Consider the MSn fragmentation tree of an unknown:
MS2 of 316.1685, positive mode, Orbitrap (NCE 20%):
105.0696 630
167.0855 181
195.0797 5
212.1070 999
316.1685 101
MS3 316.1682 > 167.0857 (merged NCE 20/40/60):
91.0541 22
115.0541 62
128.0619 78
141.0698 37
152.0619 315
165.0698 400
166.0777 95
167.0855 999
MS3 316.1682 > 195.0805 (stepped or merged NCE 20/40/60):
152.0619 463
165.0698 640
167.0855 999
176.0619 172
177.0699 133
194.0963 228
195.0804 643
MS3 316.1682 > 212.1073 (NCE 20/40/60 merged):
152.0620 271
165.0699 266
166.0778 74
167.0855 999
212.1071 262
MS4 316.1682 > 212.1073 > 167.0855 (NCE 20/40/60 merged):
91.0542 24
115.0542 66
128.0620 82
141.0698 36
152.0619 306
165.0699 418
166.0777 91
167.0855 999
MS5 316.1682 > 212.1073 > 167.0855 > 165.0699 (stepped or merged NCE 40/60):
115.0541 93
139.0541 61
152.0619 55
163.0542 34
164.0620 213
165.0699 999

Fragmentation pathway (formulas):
C22H22NO+ -(C9H11NO)-> C13H11+
C22H22NO+ -(C8H11N)-> C14H11O+
C22H22NO+ -(C8H8)-> C14H14NO+ -(CH3NO)-> C13H11+ -(H2)-> C13H9+
1. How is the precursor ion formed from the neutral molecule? [M+H]+
2. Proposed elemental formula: C22H21NO
3. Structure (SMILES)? N(C(=O)Cc1ccc(-c2ccccc2)cc1)C(C)c1ccccc1
